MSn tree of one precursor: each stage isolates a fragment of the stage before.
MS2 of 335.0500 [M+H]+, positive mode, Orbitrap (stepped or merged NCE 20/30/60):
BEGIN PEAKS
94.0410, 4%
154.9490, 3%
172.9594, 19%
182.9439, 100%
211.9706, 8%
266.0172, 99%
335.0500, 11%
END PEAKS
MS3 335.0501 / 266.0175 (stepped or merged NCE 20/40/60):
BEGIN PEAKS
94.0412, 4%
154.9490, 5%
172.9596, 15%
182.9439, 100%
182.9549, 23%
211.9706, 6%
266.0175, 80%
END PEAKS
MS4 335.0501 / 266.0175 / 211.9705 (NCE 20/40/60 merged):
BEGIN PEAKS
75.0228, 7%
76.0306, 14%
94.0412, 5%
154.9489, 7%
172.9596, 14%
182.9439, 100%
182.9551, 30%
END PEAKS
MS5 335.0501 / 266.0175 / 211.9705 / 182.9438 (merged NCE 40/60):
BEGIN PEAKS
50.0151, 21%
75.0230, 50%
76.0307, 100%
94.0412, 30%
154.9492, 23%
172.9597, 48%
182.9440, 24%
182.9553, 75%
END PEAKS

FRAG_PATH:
C14H16BrN4O+, minus C2H3N3 gives C12H13BrNO+, minus C4H6 gives C8H7BrNO+, minus CH3N gives C7H4BrO+
Question: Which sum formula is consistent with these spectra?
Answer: C14H15BrN4O
Question: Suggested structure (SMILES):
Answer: O=C(c1cccc(Br)c1)N1CCC(n2ccnn2)CC1
